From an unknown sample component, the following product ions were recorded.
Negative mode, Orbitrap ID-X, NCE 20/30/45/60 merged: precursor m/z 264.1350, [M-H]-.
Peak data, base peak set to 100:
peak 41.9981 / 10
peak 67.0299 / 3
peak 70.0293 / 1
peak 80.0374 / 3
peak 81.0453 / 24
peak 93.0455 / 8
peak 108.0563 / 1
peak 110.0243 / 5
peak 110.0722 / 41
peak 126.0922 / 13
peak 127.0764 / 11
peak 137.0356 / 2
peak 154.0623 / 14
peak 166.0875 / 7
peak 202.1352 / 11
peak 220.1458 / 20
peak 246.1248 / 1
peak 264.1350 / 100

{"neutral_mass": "265.1426", "precursor_ion": "C13H18N3O3-", "formula": "C13H19N3O3", "rdbe": "6", "smiles": "c1nc[nH]c1CC(NC(=O)C1CC(C)(C)C1)C(=O)O"}
